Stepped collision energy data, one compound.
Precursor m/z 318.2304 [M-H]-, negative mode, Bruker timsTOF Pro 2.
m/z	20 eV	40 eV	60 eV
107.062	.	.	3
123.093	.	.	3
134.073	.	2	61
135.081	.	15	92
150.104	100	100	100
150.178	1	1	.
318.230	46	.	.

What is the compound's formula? C17H29N5O
Please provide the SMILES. CC1CCN(CCNC(=O)Nc2cnc(C(C)(C)C)nc2)CC1
